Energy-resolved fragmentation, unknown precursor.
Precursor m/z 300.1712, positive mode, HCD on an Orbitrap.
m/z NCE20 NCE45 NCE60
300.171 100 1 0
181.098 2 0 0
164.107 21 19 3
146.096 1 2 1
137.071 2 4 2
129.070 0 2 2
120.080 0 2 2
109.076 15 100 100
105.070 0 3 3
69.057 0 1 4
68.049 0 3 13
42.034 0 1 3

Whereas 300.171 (C17H22N3O2+) is the most intense fragment under gentle conditions, 109.076 (C6H9N2+) prevails under harsh ones.
1. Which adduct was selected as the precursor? [M+H]+
2. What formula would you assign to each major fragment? 164.107 C10H14NO+; 109.076 C6H9N2+; 68.049 C4H6N+
3. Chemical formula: C17H21N3O2
4. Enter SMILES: c1cccc(C2CN(C(=O)Cc3c(C)n[nH]c3C)CCO2)c1
